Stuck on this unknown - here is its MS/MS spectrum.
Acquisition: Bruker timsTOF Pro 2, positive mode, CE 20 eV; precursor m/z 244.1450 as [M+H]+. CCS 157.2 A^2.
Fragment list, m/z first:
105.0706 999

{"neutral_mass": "243.1372", "precursor_ion": "C14H18N3O+", "fragments": "105.0706 C8H9+", "formula": "C14H17N3O", "rdbe": "8", "groups": "amide, benzene ring, pyrazole", "smiles": "Cc1ccc(CNC(=O)c2n[nH]c(C)c2C)cc1", "name": "4,5-dimethyl-N-[(4-methylphenyl)methyl]-1H-pyrazole-3-carboxamide"}
